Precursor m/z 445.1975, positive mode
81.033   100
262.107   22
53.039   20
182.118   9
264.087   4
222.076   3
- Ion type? [M+H]+
- Determine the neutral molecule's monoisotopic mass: 444.1897
- Based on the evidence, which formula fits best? C23H28N2O7
- Deduced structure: O=C(Nc1cc(OC)c(OC)c(OC)c1)C1C2C=CC3(CN(CC4CCCO4)C(=O)C13)O2
- Which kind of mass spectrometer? Orbitrap ID-X, MSn scans merged into one pseudo-MS2
- Energy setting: merged NCE 15/20/40/60
